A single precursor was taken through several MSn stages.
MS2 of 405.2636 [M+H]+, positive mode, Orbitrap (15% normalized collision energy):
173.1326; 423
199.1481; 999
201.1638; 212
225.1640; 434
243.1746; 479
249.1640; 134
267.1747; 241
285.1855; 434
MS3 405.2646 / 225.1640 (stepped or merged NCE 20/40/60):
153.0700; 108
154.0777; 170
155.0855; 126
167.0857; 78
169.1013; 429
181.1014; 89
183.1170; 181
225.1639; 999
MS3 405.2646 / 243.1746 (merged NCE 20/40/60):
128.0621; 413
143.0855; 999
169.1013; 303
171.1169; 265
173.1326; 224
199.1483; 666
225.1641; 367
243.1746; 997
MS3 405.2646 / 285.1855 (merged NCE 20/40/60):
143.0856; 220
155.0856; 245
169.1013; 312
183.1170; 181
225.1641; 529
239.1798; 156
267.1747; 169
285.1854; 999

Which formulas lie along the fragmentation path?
C24H37O5+, minus C7H16O5 gives C17H21+
C24H37O5+, minus C7H14O4 gives C17H23O+
C24H37O5+, minus C5H12O3 gives C19H25O2+
1. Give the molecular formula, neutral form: C24H36O5
2. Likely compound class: Lactones / Delta valerolactones
3. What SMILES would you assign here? CCC(C)C(=O)OC1CC(C)C=C2C=CC(C)C(CCC3CC(O)CC(=O)O3)C21
4. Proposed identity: lovastatin
